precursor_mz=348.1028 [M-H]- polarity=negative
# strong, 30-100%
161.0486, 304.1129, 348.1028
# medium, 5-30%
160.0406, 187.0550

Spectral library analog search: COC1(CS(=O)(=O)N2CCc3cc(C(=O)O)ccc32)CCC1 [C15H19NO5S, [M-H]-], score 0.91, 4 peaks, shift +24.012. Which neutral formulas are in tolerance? C16H16F5NO2 (-0.1 ppm), C16H19N3O4S (+1.3 ppm), C11H14F3N7O3 (-2.7 ppm), C19H15F4NO (+3.1 ppm), C9H13F6N7O (+4.3 ppm); 44 CHNOPSFCl formulas within 5 ppm. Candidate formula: C16H19N3O4S. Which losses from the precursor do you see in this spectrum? CO2 (carbon dioxide) to 304.1129. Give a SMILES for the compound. CCn1nc(C)c(S(=O)(=O)N2CCc3cc(C(=O)O)ccc32)c1C. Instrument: Orbitrap ID-X. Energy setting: NCE 20.
